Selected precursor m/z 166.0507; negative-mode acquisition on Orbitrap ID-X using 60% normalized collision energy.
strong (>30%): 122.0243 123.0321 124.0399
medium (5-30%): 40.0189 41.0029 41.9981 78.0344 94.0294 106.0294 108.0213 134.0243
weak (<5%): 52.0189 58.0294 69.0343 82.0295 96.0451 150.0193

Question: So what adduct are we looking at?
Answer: [M-H]-
Question: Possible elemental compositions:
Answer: C6H11F2NS (-0.3 ppm), C8H9NO3 (-1.6 ppm)
Question: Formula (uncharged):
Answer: C8H9NO3
Question: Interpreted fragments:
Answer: 124.0399 C6H6NO2-; 123.0321 C6H5NO2-; 122.0243 C6H4NO2-
Question: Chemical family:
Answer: Benzenoids > Benzene and substituted derivatives > Anilides
Question: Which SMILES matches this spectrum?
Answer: CC(=O)Nc1ccc(O)c(O)c1
Question: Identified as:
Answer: 3-Hydroxyacetaminophen
